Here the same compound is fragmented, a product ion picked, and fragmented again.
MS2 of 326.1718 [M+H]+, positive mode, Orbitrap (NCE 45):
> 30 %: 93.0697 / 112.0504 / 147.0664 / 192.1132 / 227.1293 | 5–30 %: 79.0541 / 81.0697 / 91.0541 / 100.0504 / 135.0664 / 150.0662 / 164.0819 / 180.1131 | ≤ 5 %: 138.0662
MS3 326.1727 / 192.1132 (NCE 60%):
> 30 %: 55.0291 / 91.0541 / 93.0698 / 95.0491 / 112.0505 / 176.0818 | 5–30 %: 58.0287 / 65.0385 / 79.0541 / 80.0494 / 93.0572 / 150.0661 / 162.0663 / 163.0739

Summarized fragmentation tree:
C16H20N7O+, minus C6H6N4 gives C10H14N3O+
Question: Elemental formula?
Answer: C16H19N7O
Question: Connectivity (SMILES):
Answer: Cn1c(C2C(C3CC3)CCN2c2ncnn3cccc23)n[nH]c1=O
